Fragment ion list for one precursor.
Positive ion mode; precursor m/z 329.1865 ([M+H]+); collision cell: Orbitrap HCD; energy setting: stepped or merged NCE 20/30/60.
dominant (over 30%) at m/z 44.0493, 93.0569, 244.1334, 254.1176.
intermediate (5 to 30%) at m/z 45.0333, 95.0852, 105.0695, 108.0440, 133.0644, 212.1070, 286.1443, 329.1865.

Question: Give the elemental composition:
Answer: C19H24N2O3
Question: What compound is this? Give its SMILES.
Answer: COCCc1ccc(Oc2ccc(NC(=O)CC(C)N)cc2)cc1
